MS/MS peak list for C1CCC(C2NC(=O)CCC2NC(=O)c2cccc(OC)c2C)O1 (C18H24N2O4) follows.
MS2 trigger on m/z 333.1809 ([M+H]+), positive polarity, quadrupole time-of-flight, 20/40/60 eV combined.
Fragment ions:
dominant, above 30% of base peak:
91.0547 [C7H7+], 149.0607 [C9H9O2+]
intermediate, 5-30%:
77.0390 [C6H5+], 93.0706 [C7H9+]
minor, below 5%:
121.0655 [C8H9O+], 333.1813 [C18H25N2O4+]
